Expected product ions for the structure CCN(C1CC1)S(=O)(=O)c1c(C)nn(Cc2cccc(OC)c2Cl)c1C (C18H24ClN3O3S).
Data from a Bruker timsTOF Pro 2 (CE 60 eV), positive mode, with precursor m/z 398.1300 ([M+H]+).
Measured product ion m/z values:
strong (>30%): 155.027 [C6H7N2OS+] 125.016 [C7H6Cl+] 105.034 [C7H5O+]
medium (5-30%): 99.000 [C5H4Cl+] 91.055 [C7H7+] 89.039 [C7H5+] 77.039 [C6H5+]
weak (<5%): 112.008
